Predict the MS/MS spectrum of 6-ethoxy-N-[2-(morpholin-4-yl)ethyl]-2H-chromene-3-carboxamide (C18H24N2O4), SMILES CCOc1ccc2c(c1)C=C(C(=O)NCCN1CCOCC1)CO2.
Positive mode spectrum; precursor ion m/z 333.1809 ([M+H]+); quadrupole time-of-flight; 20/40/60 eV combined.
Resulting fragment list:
91.0549:11[C7H7+] 147.0449:74[C9H7O2+] 175.0394:12[C10H7O3+] 175.0756:33[C11H11O2+] 203.0709:42[C12H11O3+] 217.0744:12 246.1131:100[C14H16NO3+] 333.1815:77[C18H25N2O4+]
